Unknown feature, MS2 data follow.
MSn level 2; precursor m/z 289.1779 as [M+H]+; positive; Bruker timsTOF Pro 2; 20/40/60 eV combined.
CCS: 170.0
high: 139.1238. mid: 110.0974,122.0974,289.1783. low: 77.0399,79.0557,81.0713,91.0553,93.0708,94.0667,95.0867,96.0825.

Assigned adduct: [M+H]+. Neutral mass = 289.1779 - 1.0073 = 288.1706 Da.
Of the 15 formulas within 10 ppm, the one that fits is C14H20N6O (+2.7 ppm, RDBE 8).
Interpreting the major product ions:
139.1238 C8H15N2+, loss of C6H6N4O
122.0974 C8H12N+, loss of C6H9N5O
110.0974 C7H12N+, loss of C7H9N5O
96.0825 C6H10N+, loss of C8H11N5O
81.0713 C6H9+, loss of C8H12N6O
Portions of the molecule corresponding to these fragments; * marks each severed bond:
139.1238 *CN1CC(N)C2(CCC2)C1
122.0974 *CN1CC(*)C2(CCC2)C1
What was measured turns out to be Cn1ccn2c(CN3CC(N)C4(CCC4)C3)nnc2c1=O, i.e. C14H20N6O.
